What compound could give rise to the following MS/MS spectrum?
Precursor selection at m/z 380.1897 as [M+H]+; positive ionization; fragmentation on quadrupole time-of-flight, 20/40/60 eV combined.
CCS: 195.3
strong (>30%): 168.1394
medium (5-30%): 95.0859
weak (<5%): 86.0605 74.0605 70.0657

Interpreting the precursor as [M+H]+ gives M = 380.1897 - 1.0073, i.e. 379.1824 Da.
60 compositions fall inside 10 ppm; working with C18H23F2N5O2 (+1.2 ppm; RDBE 9).
Can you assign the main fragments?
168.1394 C10H18NO+, loss of C8H6F2N4O
95.0859 C7H11+, loss of C11H13F2N5O2
86.0605 C4H8NO+, loss of C14H16F2N4O
Correct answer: C1CCCC2(C1)CN(Cc1nnnn1-c1ccc(OC(F)F)cc1)CCO2 with formula C18H23F2N5O2
